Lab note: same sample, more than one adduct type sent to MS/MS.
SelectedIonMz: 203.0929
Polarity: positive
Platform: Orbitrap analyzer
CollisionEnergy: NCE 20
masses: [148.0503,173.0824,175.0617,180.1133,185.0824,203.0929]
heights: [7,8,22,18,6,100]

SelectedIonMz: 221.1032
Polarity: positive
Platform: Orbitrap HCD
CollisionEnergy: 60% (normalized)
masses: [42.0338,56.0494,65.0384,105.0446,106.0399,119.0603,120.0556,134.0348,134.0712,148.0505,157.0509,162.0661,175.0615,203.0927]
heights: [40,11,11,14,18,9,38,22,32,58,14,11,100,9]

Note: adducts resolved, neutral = 220.0962 from 203.0929 as [M+H-H2O]+, 220.0959 from 221.1032 as [M+H]+.
formula	C10H12N4O2
fragments	from the [M+H-H2O]+ precursor, 185.0824 C10H9N4+; 175.0617 C8H7N4O+; 173.0824 C9H9N4+
smiles	CCn1cc(-c2nn(C)cc2C(=O)O)cn1
name	3-(1-ethyl-1H-pyrazol-4-yl)-1-methyl-1H-pyrazole-4-carboxylic acid
